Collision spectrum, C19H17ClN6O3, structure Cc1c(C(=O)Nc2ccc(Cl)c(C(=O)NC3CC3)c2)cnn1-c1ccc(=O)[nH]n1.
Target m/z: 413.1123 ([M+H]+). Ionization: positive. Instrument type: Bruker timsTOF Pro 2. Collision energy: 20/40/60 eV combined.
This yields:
strong (>30%): 356.0561 [C16H11ClN5O3+] 203.0574
medium (5-30%): 148.0513 179.9861 [C8H3ClNO2+]
weak (<5%): 413.1127 [C19H18ClN6O3+] 146.0481
